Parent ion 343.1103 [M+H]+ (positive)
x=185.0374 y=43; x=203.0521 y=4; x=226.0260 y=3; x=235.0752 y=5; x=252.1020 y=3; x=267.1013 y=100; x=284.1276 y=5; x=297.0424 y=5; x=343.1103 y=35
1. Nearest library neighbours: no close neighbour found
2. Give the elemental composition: C18H18N2O3S
3. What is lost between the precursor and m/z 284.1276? CHNS
4. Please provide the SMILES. COC(=O)C1=C(C)NC(=S)NC1c1ccc(OC)c2ccccc12
5. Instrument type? Orbitrap ID-X
6. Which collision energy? 15% (normalized)
